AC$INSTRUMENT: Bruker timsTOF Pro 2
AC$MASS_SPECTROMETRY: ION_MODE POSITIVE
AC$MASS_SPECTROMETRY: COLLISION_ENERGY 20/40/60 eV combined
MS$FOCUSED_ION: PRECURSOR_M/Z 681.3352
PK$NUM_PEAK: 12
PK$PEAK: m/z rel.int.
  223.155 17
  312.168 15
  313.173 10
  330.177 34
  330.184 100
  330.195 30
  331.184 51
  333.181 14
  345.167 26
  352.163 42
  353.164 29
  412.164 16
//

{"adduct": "[2M+Na]+", "neutral_mass": "329.1739", "formula": "C18H23N3O3", "fragments": "352.163 C18H23N3NaO3+; 312.168 C16H23N3NaO2+", "smiles": "C(Oc1ccccc1)C1CN(C(=O)Cc2ccn[nH]2)CC(C)(C)O1", "name": "1-[2,2-dimethyl-6-(phenoxymethyl)morpholin-4-yl]-2-(1H-pyrazol-5-yl)ethan-1-one"}
